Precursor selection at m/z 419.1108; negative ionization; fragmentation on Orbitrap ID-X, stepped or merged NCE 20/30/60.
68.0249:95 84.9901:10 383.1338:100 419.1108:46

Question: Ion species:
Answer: [M+Cl]-
Question: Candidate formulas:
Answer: C19H23ClF2N2O2 (-0.6 ppm), C12H25N4O8P (+1.0 ppm), C17H19F3N4O3 (+1.2 ppm), C15H16N10O3 (+1.9 ppm); 59 CHNOPSFCl formulas within 5 ppm
Question: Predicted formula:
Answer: C17H19F3N4O3
Question: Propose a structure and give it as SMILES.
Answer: O=C(CCn1ccnn1)NC1(c2cccc(OC(F)(F)F)c2)CCOCC1
